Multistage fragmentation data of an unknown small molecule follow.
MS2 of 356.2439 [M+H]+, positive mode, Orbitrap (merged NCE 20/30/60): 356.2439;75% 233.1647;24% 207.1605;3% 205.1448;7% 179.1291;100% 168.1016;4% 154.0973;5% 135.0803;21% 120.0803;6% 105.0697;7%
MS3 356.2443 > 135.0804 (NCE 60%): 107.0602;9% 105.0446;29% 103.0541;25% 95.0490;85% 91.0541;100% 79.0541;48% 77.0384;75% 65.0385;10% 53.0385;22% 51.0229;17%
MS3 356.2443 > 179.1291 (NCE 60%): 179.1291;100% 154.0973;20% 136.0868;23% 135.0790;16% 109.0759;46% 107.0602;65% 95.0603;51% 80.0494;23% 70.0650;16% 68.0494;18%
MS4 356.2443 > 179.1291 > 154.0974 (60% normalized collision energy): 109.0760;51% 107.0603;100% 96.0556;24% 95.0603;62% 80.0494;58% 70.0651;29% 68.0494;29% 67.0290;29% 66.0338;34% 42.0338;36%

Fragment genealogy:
C20H30N5O+ -(C11H19N5)-> C9H11O+
C20H30N5O+ -(C11H15NO)-> C9H15N4+
Formula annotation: C20H29N5O. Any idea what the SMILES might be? COc1ccc(CCN2CCN(c3nc(C)cc(N(C)C)n3)CC2)cc1. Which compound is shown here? 2-{4-[2-(4-methoxyphenyl)ethyl]piperazin-1-yl}-N,N,6-trimethylpyrimidin-4-amine.
